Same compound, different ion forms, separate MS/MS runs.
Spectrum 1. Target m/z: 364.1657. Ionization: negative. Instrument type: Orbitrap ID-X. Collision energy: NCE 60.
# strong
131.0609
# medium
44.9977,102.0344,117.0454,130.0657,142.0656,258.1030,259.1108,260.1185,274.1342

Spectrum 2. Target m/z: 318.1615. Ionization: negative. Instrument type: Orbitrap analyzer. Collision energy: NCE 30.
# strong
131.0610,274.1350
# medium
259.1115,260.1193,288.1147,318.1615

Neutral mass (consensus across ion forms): 319.1675 from 364.1657 as [M+HCOO]-; 319.1688 from 318.1615 as [M-H]-
1. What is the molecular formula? C20H21N3O
2. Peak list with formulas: from the [M-H]- precursor, 288.1147 C18H14N3O-; 274.1350 C18H16N3-; 260.1193 C17H14N3-; 131.0610 C8H7N2-
3. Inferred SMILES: n1c(Cc2c(C)[nH]c3ccccc23)n(CC(C)O)c2ccccc12
